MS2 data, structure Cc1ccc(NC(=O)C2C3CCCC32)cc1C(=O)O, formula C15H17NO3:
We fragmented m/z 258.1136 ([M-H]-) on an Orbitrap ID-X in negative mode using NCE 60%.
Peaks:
106.066,100 [C7H8N-]  124.076,48 [C7H10NO-]  41.998,32 [CNO-]  41.003,4 [C2HO-]
122.061,3 [C7H8NO-]  107.050,3 [C7H7O-]
